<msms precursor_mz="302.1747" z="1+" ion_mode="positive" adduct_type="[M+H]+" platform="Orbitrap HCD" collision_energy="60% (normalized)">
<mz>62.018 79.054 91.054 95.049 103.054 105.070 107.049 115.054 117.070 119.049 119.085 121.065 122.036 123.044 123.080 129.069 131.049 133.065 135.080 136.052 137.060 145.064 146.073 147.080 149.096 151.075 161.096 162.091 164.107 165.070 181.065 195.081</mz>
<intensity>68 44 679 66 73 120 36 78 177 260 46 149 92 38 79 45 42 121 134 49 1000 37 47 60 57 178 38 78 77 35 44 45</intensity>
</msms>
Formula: C18H23NO3
Rdbe: 8
Smiles: COC1=CCC2=C(CCNC2Cc2ccc(O)c(OC)c2)C1
